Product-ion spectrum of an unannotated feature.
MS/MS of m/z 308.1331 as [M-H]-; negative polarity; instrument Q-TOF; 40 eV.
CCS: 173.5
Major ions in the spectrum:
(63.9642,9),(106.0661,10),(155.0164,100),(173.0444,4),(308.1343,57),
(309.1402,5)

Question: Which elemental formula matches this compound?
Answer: C16H23NO3S
Question: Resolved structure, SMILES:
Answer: Cc1cccc(S(=O)(=O)NC2CCCC23CCOCC3)c1
